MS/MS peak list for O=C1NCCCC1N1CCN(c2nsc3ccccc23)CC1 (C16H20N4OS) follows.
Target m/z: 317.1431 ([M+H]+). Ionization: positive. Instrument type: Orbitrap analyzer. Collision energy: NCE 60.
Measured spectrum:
BIG PEAKS (>30%): 70.0650 177.0482 220.0906. MID-SIZE PEAKS (5-30%): 72.0443 136.0216 151.0324 203.0640. SMALL PEAKS (<5%): 68.0493 96.0806 98.0600 150.0245 150.0373 204.0591 217.0670 272.1221.
